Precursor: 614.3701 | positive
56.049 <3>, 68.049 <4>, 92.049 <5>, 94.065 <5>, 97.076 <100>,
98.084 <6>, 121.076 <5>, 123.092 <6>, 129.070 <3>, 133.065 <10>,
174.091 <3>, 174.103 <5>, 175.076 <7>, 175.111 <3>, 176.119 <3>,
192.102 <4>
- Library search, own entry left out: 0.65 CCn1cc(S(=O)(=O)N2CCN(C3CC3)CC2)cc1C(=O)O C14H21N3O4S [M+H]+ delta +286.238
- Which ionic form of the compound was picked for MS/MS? [M+H]+
- Formula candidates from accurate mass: C36H47N5O4 (0.0 ppm), C27H54Cl2FN7O3 (-3.4 ppm), C36H47F4N3O (-4.4 ppm); 121 CHNOPSFCl formulas within 5 ppm
- Predicted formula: C36H47N5O4
- Label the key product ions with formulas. 175.076 C11H11O2+, 133.065 C9H9O+, 123.092 C7H11N2+, 98.084 C5H10N2+, 97.076 C5H9N2+
- RDBE: 16
- Class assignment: Amino acids, peptides, and analogues
- What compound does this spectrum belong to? indinavir
- Annotation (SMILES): C1(O)Cc2ccccc2C1NC(=O)C(Cc1ccccc1)CC(O)CN1CCN(Cc2cccnc2)CC1C(=O)NC(C)(C)C
- Which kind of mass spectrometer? Orbitrap ID-X
- Which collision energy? NCE 60
